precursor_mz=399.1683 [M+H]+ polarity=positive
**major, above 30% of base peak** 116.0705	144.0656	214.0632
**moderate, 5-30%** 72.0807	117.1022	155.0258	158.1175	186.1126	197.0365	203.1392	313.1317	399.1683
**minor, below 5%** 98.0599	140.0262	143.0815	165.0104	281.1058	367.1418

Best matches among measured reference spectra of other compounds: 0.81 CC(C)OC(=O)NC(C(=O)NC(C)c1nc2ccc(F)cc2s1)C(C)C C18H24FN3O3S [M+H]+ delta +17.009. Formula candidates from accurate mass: C19H27ClN2O5 (+0.4 ppm), C15H20F2N8O3 (-4.1 ppm), C18H32Cl2O5 (-4.2 ppm); 62 CHNOPSFCl formulas within 5 ppm. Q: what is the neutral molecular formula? C19H27ClN2O5. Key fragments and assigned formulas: 313.1317 C15H22ClN2O3+; 214.0632 C10H13ClNO2+; 197.0365 C10H10ClO2+; 186.1126 C9H16NO3+; 158.1175 C8H16NO2+; 155.0258 C8H8ClO+; 144.0656 C6H10NO3+; 116.0705 C5H10NO2+. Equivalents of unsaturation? 7. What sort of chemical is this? Hybrid peptides. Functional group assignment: ester, amide, methoxy, carbamate, benzene ring, aryl chloride. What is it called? (S,S)-Valifenalate. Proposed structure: COC(=O)CC(NC(=O)C(NC(=O)OC(C)C)C(C)C)c1ccc(Cl)cc1. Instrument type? Orbitrap ID-X. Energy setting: NCE 15%.
